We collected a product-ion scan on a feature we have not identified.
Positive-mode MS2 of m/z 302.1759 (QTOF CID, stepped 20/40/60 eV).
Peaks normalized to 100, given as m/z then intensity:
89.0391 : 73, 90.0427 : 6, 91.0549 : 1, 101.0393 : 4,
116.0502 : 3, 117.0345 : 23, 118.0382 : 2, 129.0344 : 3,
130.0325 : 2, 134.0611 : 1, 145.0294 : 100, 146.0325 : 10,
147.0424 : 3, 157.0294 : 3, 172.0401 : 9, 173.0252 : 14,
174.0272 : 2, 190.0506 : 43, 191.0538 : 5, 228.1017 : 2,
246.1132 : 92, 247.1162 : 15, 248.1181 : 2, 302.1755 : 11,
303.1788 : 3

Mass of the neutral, [M+H]+ basis: 302.1759 - 1.0073 = 301.1686 Da
10 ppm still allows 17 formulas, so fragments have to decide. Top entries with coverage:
C11H23N7OS +0.5 ppm, 82%
C18H23NO3 +2.8 ppm, 88%
C13H24ClN5O +5.6 ppm, 61%
On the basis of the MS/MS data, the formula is C18H23NO3 (+2.8 ppm; 8 rings and double bonds).
MS2 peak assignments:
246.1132 C14H16NO3+, loss of C4H8
190.0506 C10H8NO3+, loss of C8H16
173.0252 C10H5O3+, loss of C8H19N
172.0401 C10H6NO2+, loss of C8H18O
145.0294 C9H5O2+, loss of C9H19NO
117.0345 C8H5O+, loss of C10H19NO2
101.0393 C8H5+, loss of C10H19NO3
The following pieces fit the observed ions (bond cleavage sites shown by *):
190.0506 *N(*)C(=O)c1cc2ccccc2c(=O)o1
173.0252 *C(=O)c1cc2ccccc2c(=O)o1
145.0294 *c1cc2ccccc2c(=O)o1
Identification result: N,N-bis(butan-2-yl)-1-oxo-1H-isochromene-3-carboxamide (C18H23NO3) with SMILES C(C)(CC)N(C(=O)c1cc2ccccc2c(=O)o1)C(C)CC.
